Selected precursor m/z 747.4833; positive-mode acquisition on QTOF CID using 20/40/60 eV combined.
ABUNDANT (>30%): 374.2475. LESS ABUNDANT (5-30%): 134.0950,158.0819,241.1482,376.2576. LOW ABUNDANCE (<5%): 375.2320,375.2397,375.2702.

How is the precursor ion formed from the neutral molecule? [2M+H]+. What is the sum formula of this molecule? C21H31N3O3. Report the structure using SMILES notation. CCc1ccccc1N1CC(C(=O)N2CCC(OCCCN)CC2)CC1=O. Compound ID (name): 4-[4-(3-aminopropoxy)piperidine-1-carbonyl]-1-(2-ethylphenyl)pyrrolidin-2-one.
